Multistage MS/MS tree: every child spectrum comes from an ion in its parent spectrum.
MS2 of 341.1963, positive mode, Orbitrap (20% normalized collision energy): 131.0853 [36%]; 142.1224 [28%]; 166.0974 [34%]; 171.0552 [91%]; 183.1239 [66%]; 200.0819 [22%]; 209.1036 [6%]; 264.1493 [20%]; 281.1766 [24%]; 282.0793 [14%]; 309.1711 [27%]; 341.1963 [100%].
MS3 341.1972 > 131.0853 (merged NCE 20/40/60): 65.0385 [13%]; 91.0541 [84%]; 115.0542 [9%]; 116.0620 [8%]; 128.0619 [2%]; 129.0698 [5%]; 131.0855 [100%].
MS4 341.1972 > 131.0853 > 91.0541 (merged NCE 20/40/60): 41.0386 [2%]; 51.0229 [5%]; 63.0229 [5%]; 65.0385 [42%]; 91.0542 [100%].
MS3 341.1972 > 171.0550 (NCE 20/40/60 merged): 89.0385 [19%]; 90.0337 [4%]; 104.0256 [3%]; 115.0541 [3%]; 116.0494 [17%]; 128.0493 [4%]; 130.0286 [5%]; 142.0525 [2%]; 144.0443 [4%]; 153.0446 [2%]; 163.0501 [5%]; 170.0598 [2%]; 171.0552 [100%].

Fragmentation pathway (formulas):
C19H25N4O2+ -(C9H14N4O2)-> C10H11+ -(C3H4)-> C7H7+
{"adduct": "[M+H]+", "formula": "C19H24N4O2", "smiles": "COCc1nc2n(n1)CCCC2NC(=O)C(c1ccccc1)C1CC1"}
